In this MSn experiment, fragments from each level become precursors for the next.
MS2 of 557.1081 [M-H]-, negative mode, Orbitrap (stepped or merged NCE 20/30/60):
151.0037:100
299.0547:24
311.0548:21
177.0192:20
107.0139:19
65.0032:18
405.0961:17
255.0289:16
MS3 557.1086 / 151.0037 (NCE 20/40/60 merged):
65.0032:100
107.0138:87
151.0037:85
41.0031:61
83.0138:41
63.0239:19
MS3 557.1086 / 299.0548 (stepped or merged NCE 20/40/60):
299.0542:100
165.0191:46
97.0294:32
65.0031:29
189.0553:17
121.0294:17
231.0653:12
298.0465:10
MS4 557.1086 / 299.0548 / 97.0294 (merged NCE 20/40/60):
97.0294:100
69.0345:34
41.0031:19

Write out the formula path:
C30H21O11-, minus C23H18O7 gives C7H3O4-
C30H21O11-, minus C14H10O5 gives C16H11O6-, minus C11H6O4 gives C5H5O2-
{"formula": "C30H22O11", "class": "2-arylbenzofuran flavonoids", "smiles": "O=C1c2c(O)cc(O)cc2OC12c1c(cc(O)c3c1OC(c1ccc(O)cc1)C(O)C3)OC2(O)c1ccc(O)cc1"}
